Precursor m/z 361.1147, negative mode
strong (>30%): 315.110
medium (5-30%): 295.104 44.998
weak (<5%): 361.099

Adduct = [M+HCOO]-
Neutral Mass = 316.1169
Candidate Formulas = C15H24O3S2 (-0.6 ppm), C13H18F2N4OS (-1.4 ppm), C11H21FO9 (-1.5 ppm), C15H19ClF2N2O (+3.5 ppm), C12H25FO4S2 (-4.2 ppm); 24 CHNOPSFCl formulas within 5 ppm
Formula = C13H18F2N4OS
Fragments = 315.110 C13H17F2N4OS-; 295.104 C13H16FN4OS-
Neutral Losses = CH2O2 (formic acid from the adduct) to 315.110
Groups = amide
Smiles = Cc1nnc(N2CC(NC(=O)C3CCC(F)(F)CC3)C2)s1
Instrument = Orbitrap ID-X
Collision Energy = 15% (normalized)
